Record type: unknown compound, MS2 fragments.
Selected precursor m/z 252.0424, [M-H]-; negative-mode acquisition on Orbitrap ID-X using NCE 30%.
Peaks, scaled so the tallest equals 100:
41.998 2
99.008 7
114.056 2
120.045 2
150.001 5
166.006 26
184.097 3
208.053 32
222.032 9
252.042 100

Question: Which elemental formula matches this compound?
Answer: C12H12ClNO3
Question: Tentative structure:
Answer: O=C(O)C1CC(=O)N(Cc2ccccc2Cl)C1
